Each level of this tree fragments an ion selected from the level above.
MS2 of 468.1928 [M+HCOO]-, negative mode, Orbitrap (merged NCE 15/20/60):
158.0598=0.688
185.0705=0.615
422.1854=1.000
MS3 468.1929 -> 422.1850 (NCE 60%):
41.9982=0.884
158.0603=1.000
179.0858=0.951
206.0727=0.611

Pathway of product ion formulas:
C28H26N3O4- -(CH2O2)-> C27H24N3O2-
Which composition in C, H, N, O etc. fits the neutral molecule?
C27H25N3O2
Can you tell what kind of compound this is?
Isoquinolines and derivatives / Isoquinolones and derivatives
Report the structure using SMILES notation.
CN1C(=O)c2ccccc2C(C(=O)NCCc2c[nH]c3ccccc23)C1c1ccccc1
